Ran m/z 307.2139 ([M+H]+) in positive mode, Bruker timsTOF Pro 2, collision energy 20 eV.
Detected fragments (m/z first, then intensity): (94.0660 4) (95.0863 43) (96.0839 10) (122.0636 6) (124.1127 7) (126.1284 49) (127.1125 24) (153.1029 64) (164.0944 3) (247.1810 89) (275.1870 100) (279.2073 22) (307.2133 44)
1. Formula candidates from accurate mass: C9H26N10S (+1.2 ppm), C16H26N4O2 (+3.4 ppm), C11H27ClN8 (+6.2 ppm), C15H30O6 (+7.8 ppm), C9H23FN10O (+8.5 ppm); 12 CHNOPSFCl formulas within 10 ppm
2. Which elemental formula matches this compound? C16H26N4O2
3. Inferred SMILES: COC1(C)CC(N(C)C(=O)C2CCc3[nH]nnc3C2)C1(C)C
